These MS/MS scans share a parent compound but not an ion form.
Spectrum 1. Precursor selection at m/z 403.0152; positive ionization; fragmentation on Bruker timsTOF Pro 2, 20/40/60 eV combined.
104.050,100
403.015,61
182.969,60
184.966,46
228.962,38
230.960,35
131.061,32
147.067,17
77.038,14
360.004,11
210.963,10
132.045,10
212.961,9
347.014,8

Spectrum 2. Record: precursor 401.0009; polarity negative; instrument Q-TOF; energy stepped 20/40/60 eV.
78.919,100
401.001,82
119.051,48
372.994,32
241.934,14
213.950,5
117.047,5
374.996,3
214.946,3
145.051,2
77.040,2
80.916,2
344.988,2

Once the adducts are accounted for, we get 402.0079 from 403.0152 as [M+H]+, 402.0082 from 401.0009 as [M-H]-.
Best-fit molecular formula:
C15H11BrN6O3
Write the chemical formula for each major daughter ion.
from the [M-H]- precursor, 78.919 Br-
Structural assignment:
O=C(Cn1nnc(-c2ccccc2)n1)Nc1ccc([N+](=O)[O-])cc1Br
